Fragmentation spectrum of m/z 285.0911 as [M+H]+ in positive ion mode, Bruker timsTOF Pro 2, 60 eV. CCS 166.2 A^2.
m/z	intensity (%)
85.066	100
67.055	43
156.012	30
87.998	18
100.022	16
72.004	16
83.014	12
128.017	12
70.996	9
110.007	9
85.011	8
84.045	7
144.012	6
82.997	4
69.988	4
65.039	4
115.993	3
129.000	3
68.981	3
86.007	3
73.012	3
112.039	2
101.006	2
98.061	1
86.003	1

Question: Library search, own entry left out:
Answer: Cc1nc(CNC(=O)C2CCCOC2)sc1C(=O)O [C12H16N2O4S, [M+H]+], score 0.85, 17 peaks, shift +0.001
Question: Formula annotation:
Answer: C12H16N2O4S
Question: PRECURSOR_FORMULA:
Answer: C12H17N2O4S+
Question: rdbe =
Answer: 6
Question: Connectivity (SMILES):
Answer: c1(CNC(=O)C2CCCCO2)nc(C)c(C(=O)O)s1
Question: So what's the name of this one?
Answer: 4-methyl-2-{[(oxan-2-yl)formamido]methyl}-1,3-thiazole-5-carboxylic acid
